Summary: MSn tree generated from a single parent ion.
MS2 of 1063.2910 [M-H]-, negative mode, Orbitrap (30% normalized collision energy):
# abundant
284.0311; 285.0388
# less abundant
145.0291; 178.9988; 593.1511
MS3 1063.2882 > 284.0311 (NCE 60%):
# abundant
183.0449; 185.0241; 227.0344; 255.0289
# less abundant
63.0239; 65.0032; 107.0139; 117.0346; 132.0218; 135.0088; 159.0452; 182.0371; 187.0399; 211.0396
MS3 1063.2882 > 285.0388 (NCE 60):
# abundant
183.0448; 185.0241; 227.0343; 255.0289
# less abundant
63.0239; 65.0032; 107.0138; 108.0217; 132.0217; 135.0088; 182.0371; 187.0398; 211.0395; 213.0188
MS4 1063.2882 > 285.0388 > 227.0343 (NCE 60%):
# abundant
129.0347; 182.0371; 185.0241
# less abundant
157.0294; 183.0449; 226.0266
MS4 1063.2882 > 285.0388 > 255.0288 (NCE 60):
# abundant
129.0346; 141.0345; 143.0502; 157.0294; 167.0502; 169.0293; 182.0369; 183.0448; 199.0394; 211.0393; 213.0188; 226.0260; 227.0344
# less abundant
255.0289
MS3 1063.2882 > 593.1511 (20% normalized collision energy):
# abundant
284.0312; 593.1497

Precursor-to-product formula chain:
C48H55O27- -(C21H26O12)-> C27H29O15-
Question: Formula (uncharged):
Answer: C48H56O27
Question: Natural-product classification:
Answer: Shikimates and Phenylpropanoids > Flavonoids > Flavonols
Question: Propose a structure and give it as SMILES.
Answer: c1c(OC2OC(CO)C(O)C(OC3OC(CO)C(O)C(O)C3O)C2OC(=O)C=Cc2ccc(O)cc2)cc(O)c2c(=O)c(OC3OC(CO)C(O)C(O)C3OC3OC(C)C(O)C(O)C3O)c(-c3ccc(O)cc3)oc12
